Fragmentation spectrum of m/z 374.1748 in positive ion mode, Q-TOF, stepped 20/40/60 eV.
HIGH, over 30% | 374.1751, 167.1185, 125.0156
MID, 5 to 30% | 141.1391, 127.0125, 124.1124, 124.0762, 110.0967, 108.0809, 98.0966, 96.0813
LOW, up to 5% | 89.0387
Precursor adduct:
[M+H]+
Composition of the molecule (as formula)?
C19H24ClN5O
2D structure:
CN1CCC2(CCN(C(=O)Nc3cnn(Cc4ccc(Cl)cc4)c3)C2)C1
Library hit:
N-{1-[(4-chlorophenyl)methyl]-1H-pyrazol-4-yl}-7-methyl-2,7-diazaspiro[4.4]nonane-2-carboxamide
